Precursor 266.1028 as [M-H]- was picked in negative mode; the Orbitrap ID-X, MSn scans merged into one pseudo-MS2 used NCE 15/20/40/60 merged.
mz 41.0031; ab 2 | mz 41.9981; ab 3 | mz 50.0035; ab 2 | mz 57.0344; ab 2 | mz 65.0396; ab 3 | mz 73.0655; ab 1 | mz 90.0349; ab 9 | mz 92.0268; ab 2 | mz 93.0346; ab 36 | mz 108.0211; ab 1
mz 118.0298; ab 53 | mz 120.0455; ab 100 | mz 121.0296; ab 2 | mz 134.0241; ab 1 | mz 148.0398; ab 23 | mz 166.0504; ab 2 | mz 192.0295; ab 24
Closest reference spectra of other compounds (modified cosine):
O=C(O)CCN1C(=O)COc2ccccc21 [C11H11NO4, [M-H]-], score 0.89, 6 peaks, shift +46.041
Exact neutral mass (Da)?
267.1107
MolecularFormula:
C13H17NO5
Double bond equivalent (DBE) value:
6
Q: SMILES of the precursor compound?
c1(O)ccc(C(NC(=O)OC(C)(C)C)C(=O)O)cc1
